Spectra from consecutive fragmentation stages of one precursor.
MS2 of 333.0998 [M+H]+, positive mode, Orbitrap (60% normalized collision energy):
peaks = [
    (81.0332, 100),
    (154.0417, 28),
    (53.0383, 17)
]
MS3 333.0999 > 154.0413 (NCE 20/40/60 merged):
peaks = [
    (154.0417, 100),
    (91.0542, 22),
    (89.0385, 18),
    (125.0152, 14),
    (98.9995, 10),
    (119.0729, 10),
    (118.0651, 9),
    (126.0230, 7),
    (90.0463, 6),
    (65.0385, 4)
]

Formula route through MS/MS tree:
C17H18ClN2O3+ -(C9H9NO3)-> C8H9ClN+
Write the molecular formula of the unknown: C17H17ClN2O3. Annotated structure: Cc1ccc(N2CC(C(=O)NCc3ccco3)CC2=O)cc1Cl.
